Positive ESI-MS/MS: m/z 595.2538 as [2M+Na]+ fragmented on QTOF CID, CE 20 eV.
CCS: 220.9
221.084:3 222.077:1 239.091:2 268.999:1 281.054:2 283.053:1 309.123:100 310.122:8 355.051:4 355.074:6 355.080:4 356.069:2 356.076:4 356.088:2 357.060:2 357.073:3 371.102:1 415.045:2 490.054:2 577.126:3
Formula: C16H18N2O3
Smiles: O=C(O)C1CCCN(C(=O)Cn2ccc3ccccc32)C1
Name: 1-[2-(1H-indol-1-yl)acetyl]piperidine-3-carboxylic acid
